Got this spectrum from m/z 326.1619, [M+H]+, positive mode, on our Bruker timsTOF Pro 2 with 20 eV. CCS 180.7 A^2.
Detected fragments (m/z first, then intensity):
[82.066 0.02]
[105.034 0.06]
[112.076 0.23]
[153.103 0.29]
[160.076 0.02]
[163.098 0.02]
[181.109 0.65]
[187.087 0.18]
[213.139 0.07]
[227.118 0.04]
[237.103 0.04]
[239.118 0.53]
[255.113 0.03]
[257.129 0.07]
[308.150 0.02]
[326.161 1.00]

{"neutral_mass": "325.1539", "precursor_ion": "C17H20N5O2+", "fragments": "239.118 C15H15N2O+, 181.109 C8H13N4O+, 153.103 C8H13N2O+", "formula": "C17H19N5O2", "rdbe": "11", "groups": "alcohol; tertiary amine; benzene ring; pyrrolidine", "smiles": "OC1(Cn2ccnn2)CCN(Cc2cc(-c3ccccc3)on2)C1"}
